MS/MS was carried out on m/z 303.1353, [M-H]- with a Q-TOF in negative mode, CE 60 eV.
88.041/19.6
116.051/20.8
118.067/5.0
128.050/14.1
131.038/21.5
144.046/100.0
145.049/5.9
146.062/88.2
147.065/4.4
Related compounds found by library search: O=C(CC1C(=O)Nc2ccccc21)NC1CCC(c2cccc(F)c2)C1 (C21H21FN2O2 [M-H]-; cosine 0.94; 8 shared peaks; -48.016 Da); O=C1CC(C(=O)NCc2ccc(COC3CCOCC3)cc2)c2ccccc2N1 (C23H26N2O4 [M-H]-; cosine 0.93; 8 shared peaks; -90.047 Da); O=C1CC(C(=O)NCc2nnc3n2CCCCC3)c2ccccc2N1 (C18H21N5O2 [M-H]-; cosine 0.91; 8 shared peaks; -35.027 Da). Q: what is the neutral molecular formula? C16H20N2O4. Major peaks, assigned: 146.062 C9H8NO-, 144.046 C9H6NO-, 131.038 C8H5NO-, 128.050 C9H6N-, 118.067 C8H8N-, 116.051 C8H6N-, 88.041 C3H6NO2-. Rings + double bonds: 8. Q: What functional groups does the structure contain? carboxylic acid; amide; lactam; benzene ring. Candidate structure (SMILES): C(=O)(CCCN1C(=O)CCc2ccccc21)N(C)CC(=O)O.
